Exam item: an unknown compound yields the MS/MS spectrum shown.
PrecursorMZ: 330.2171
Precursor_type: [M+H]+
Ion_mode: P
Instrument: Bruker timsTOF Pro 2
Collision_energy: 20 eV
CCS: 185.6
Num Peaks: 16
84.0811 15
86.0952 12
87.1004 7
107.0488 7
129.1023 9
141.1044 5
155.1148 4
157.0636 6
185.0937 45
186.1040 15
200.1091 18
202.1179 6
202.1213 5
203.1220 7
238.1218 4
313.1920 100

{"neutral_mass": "329.2103", "neutral_losses": "H3N (ammonia) to 313.1920", "diagnostic_ions": "84.0811 = tetrahydropyridinium (piperidine type)", "formula": "C19H27N3O2", "groups": "amide, primary amine, secondary amine, benzene ring, piperidine", "smiles": "C(=O)(C(C)NC1CC1)N1CCC2(CC1)CC(N)c1ccccc1O2"}
